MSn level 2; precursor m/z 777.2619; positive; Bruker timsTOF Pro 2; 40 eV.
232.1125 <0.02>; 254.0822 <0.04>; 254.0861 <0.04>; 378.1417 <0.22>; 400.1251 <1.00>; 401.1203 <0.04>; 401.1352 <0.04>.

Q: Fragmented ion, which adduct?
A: [2M+Na]+
Q: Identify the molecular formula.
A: C19H18F3N3O2
Q: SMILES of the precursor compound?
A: CC(C)C#CC(=O)N1CCC(c2nc(-c3ccccc3)no2)(C(F)(F)F)C1
